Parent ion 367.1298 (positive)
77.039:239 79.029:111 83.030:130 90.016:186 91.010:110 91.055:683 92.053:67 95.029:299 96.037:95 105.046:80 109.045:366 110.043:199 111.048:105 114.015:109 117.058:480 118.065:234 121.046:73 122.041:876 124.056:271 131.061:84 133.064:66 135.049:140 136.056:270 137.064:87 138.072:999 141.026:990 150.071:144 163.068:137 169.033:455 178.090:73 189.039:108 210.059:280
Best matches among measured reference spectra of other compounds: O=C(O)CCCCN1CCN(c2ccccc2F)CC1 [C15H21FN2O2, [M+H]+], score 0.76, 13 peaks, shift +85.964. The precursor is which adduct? [M+H]+. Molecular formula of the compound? C16H14F4N6. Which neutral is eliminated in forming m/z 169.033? C10H12F2N2. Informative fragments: 109.045 = fluorobenzyl, 77.039 = phenyl. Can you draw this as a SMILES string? Fc1ccccc1N1CCN(c2ccc3nnc(C(F)(F)F)n3n2)CC1. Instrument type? Bruker timsTOF Pro 2. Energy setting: 60 eV. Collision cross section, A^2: 182.6.
